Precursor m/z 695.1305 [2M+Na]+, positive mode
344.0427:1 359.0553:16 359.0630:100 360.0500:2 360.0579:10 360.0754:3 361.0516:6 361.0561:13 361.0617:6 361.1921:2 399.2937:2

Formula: C14H16N4O2S2
Instrument: Bruker timsTOF Pro 2
Collision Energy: 40 eV
Ccs: 248.8
